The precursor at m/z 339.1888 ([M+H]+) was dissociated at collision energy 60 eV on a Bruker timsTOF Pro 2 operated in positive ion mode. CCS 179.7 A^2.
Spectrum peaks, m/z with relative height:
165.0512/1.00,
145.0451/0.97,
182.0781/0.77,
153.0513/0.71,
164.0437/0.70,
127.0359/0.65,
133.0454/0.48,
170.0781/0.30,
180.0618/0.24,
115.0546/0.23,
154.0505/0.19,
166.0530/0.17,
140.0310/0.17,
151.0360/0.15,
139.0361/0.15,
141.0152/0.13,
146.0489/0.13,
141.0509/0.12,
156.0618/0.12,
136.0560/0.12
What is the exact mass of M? 338.1806. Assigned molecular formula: C18H24F2N2O2. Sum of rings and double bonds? 7. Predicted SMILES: CC(C)N1CCC(NC(=O)C2CCOC2)C1c1ccc(F)c(F)c1.
